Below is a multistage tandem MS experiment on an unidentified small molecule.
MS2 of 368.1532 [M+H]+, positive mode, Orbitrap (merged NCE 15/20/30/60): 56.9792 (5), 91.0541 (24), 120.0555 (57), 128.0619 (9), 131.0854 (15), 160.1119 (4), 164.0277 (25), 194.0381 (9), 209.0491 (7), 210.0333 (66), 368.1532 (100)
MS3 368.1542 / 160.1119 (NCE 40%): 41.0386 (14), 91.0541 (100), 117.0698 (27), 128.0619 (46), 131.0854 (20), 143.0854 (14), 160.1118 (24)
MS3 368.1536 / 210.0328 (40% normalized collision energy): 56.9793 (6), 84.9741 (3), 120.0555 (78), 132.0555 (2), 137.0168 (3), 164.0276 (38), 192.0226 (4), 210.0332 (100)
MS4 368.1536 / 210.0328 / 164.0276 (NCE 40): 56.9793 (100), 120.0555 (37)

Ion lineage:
C19H22N5OS+, minus C8H8N4OS gives C11H14N+
Chemical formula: C19H21N5OS
Putative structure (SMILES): Cn1cc(-c2nc(C(=O)N3CC(CN)C(c4ccccc4)C3)cs2)cn1
